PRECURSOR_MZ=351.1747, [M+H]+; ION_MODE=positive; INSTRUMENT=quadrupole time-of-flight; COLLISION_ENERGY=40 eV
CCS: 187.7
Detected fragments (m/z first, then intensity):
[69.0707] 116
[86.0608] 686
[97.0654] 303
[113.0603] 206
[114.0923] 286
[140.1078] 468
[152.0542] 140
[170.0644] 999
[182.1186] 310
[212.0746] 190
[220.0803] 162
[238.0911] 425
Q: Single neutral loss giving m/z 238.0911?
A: C6H11NO
Q: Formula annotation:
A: C18H26N2O3S
Q: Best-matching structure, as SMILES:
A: CC(CC(=O)N1CCOC(c2cccs2)C1)NC(=O)C1CCCC1
